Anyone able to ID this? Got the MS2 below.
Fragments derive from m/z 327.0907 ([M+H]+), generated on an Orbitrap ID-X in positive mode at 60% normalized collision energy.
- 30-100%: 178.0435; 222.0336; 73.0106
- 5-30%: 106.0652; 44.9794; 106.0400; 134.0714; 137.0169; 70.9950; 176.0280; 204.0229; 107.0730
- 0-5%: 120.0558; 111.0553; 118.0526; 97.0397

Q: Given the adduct [M+H]+, what is the neutral mass? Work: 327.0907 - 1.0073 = 326.0834 Da.
Against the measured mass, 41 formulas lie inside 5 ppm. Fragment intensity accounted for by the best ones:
C16H14N4O2S -1.0 ppm, 100%
C11H15ClN8S +1.6 ppm, 81%
C9H14N10S2 -3.1 ppm, 96%
C9H11FN10OS +3.7 ppm, 82%
C13H15FN4O3S -4.5 ppm, 100%
Tie-break: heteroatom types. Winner C16H14N4O2S (-1.0 ppm, RDBE 12); runner-up C13H15FN4O3S needs more element kinds.
Product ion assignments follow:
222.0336 C9H8N3O2S+, loss of C7H7N
204.0229 C9H6N3OS+, loss of C7H9NO
178.0435 C8H8N3S+, loss of C8H7NO2
176.0280 C8H6N3S+, loss of C8H9NO2
107.0730 C7H9N+, loss of C9H6N3O2S
106.0652 C7H8N+, loss of C9H7N3O2S
Pieces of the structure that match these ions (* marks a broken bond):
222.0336 *OC(=O)c1sc(-c2ncccn2)nc1C
204.0229 *C(=O)c1sc(-c2ncccn2)nc1C
178.0435 *c1sc(-c2ncccn2)nc1C
176.0280 *c1sc(-c2ncccn2)nc1C
So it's Cc1nc(-c2ncccn2)sc1C(=O)OC(C)c1ccncc1, which fits C16H14N4O2S.
